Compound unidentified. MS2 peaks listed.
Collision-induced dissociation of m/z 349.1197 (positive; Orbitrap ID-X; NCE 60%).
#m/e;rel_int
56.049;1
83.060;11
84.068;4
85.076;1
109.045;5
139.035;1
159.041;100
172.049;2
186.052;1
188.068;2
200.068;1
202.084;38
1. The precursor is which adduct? [M+H]+
2. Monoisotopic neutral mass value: 348.1119
3. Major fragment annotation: 202.084 C10H11F3N+; 159.041 C8H6F3+; 109.045 C7H6F+; 84.068 C4H8N2+; 83.060 C4H7N2+
4. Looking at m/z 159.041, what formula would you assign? C8H6F3+
5. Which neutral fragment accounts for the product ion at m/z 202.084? C5H9NO2S
6. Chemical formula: C15H19F3N2O2S
7. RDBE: 6
8. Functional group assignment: tertiary amine, sulfonamide, benzene ring, piperazine, trifluoromethyl
9. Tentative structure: O=S(=O)(C1CC1)N1CCN(Cc2cccc(C(F)(F)F)c2)CC1
